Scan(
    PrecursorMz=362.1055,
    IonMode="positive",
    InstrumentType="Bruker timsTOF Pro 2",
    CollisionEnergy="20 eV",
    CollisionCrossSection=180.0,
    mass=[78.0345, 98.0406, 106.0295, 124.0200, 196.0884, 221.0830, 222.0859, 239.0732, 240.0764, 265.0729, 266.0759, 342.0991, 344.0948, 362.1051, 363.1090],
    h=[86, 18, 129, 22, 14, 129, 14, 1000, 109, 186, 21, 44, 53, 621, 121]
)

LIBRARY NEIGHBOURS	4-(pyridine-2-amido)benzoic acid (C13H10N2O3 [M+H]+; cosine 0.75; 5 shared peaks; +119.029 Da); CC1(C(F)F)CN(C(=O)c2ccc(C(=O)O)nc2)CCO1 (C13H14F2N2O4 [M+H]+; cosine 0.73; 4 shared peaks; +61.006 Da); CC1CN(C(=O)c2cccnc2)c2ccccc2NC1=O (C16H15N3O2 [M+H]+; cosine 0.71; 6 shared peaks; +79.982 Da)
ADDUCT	[M+H]+
FORMULA	C19H12FN5O2
FRAGMENTS	344.0948 C19H11FN5O+; 342.0991 C19H12N5O2+; 265.0729 C14H9N4O2+; 239.0732 C13H8FN4+
SMILES	n1cccc(F)c1-c1nc(-c2ccccc2NC(=O)c2ccccn2)no1
